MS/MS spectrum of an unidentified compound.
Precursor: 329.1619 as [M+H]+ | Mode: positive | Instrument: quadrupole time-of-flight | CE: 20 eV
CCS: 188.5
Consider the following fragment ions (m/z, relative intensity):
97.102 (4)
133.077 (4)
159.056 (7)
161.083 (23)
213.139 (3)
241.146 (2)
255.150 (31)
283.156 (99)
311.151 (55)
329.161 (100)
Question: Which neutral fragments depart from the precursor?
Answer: H2O (water) to 311.151, CH2O2 (formic acid (or H2O + CO)) to 283.156
Question: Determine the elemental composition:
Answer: C17H20N4O3
Question: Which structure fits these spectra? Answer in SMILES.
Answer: C(C(=O)Nc1cccc(-n2ccnn2)c1)C1(C(=O)O)CCCCC1
Question: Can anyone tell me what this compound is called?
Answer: 1-({[3-(1H-1,2,3-triazol-1-yl)phenyl]carbamoyl}methyl)cyclohexane-1-carboxylic acid
